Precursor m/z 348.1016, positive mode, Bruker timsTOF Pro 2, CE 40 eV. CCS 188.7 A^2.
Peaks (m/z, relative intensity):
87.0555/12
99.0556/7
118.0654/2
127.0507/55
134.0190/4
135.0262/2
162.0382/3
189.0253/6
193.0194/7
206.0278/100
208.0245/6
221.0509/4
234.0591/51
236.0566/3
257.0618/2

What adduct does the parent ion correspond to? [M+H]+. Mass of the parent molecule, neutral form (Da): 347.0940. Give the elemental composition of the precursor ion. C16H18N3O4S+. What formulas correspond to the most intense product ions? 234.0591 C12H12NO2S+; 221.0509 C11H11NO2S+; 206.0278 C10H8NO2S+; 193.0194 C9H7NO2S+; 189.0253 C10H7NOS+; 127.0507 C5H7N2O2+; 99.0556 C4H7N2O+; 87.0555 C3H7N2O+. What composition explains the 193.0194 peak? C9H7NO2S+. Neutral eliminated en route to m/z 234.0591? C4H6N2O2. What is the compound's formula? C16H17N3O4S. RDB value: 10. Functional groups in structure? ester, amide, aniline nitrogen, urea, benzene ring, thiophene. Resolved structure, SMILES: CCOC(=O)c1cc2cc(NCC(=O)N3CCNC3=O)ccc2s1. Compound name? ethyl 5-{[2-oxo-2-(2-oxoimidazolidin-1-yl)ethyl]amino}-1-benzothiophene-2-carboxylate.
